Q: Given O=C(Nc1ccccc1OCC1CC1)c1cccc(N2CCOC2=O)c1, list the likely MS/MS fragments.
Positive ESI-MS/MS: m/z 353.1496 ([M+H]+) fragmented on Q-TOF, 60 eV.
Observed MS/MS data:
m/z	INTENSITY	ion
65.0387	3.4	C5H5+
77.0384	18.8	C6H5+
78.0339	2.4	C5H4N+
79.0541	24.9	C6H7+
89.0386	3.8	C7H5+
90.0343	7.5	C6H4N+
91.0544	100.0	C7H7+
92.0494	2.5	C6H6N+
105.0337	19.7	C7H5O+
106.0290	2.6	C6H4NO+
106.0654	52.2	C7H8N+
107.0134	6.4
107.0497	2.2	C7H7O+
116.0496	15.8	C8H6N+
117.0576	50.3	C8H7N+
119.0497	2.0	C8H7O+
134.0604	27.3	C8H8NO+
162.0551	45.3	C9H8NO2+
190.0510	26.8	C10H8NO3+
Collision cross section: 185.4
